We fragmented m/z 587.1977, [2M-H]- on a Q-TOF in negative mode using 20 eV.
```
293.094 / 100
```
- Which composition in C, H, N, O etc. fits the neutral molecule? C14H15FN2O4
